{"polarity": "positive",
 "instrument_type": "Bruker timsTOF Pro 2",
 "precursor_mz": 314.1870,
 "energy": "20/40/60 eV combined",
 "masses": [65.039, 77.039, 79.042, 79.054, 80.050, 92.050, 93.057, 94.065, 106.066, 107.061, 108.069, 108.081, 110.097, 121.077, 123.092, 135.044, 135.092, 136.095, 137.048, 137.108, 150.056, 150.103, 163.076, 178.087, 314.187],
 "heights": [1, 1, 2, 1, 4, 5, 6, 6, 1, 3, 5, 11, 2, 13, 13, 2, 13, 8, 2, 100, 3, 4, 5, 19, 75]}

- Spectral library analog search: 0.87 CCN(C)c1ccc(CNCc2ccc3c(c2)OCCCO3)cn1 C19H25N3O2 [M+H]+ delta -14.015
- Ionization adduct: [M+H]+
- Chemical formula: C18H23N3O2
- Substructure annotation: secondary amine, benzene ring, pyridine
- Structure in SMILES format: CN(C)c1ccc(CNCc2cccc3c2OCCCO3)cn1
